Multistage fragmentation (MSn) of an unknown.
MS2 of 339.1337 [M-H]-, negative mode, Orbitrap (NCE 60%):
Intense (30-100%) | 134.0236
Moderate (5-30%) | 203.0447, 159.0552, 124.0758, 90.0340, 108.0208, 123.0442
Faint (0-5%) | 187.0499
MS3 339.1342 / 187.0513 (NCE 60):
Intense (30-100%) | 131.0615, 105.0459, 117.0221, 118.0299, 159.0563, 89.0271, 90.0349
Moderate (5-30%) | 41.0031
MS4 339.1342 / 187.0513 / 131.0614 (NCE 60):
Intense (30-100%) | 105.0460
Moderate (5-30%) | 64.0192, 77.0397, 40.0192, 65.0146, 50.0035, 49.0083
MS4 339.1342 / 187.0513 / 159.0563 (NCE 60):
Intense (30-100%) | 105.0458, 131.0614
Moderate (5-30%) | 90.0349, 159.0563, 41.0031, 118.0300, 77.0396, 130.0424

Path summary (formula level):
C19H19N2O4-, minus C9H12O2 gives C10H7N2O2-, minus C2O2 gives C8H7N2-
C19H19N2O4-, minus C9H12O2 gives C10H7N2O2-, minus CO gives C9H7N2O-
{"formula": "C19H20N2O4", "smiles": "CCOc1ccc(-c2n[nH]c(C)c2Oc2cccc(OC)c2)c(O)c1"}
